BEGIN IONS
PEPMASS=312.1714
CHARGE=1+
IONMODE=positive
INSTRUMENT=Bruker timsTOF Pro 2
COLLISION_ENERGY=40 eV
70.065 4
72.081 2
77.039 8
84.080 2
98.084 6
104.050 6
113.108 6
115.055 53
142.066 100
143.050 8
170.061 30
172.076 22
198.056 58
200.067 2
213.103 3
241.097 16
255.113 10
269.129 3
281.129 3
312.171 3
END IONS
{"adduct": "[M+H]+", "neutral_mass": "311.1634", "precursor_ion": "C18H22N3O2+", "fragments": "255.113 C15H15N2O2+, 241.097 C14H13N2O2+, 198.056 C12H8NO2+, 172.076 C11H10NO+, 170.061 C11H8NO+, 142.066 C10H8N+, 113.108 C6H13N2+, 77.039 C6H5+", "diagnostic_ions": "77.039 = phenyl", "formula": "C18H21N3O2", "rdbe": "10", "groups": "amide, tertiary amine, benzene ring, pyridine, piperazine", "smiles": "CC1CN(C)CCN1C(=O)c1ccnc(Oc2ccccc2)c1"}
